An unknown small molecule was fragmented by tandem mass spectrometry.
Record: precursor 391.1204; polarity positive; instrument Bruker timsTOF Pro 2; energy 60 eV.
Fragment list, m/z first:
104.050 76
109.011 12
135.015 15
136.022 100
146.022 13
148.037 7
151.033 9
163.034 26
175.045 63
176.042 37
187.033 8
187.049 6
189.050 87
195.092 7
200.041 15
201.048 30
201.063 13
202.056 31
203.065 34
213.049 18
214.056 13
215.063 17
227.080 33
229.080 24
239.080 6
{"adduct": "[M+H]+", "neutral_mass": "390.1126", "formula": "C19H17F3N4S", "smiles": "c1(-c2csc(C3CCN(c4cc(C(F)(F)F)ccn4)CC3)n2)ccncc1"}
